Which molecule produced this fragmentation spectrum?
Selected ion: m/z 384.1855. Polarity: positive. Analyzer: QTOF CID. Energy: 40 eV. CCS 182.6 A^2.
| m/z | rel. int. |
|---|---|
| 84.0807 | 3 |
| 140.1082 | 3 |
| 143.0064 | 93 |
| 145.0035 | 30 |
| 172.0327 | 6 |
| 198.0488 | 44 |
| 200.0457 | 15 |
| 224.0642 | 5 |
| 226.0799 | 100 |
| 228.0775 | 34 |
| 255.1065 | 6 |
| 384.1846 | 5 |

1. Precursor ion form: [M+H]+
2. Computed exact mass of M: 383.1776
3. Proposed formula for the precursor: C19H28ClFN3O2+
4. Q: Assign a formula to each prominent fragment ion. 255.1065 C13H17ClFN2+, 226.0799 C12H14ClFN+, 198.0488 C10H10ClFN+, 172.0327 C8H8ClFN+, 143.0064 C7H5ClF+
5. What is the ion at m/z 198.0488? C10H10ClFN+
6. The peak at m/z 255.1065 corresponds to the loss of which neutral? C6H11NO2
7. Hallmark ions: 84.0807 = tetrahydropyridinium (piperidine type)
8. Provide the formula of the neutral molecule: C19H27ClFN3O2
9. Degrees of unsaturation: 7
10. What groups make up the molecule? amide; secondary amine; tertiary amine; benzene ring; piperidine; aryl fluoride; aryl chloride
11. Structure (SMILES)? NC(=O)C1(CNC2CCN(Cc3c(F)cccc3Cl)CC2)CCOCC1
